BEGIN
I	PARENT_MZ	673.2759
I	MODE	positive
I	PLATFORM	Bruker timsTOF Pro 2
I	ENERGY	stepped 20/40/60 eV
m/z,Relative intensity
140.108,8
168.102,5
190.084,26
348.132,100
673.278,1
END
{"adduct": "[2M+Na]+", "neutral_mass": "325.1426", "formula": "C18H19N3O3", "smiles": "O=C1CCCCCCN1Cc1nc(-c2cc3ccccc3o2)no1"}
